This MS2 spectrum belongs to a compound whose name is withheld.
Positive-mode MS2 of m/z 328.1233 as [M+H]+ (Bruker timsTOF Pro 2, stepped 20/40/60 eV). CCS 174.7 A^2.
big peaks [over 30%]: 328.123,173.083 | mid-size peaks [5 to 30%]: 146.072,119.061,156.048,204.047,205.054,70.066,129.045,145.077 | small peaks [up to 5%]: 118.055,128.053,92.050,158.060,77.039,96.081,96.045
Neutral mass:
327.1154
Signature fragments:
77.039 = phenyl, 70.066 = pyrrolinium (proline/pyrrolidine immonium)
Molecular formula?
C16H17N5OS
Substructures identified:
lactam, thioether, benzene ring, imidazole
Q: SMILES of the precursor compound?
Cn1c2ccccc2n2c(SC3CCN(C4CC4)C3=O)nnc12
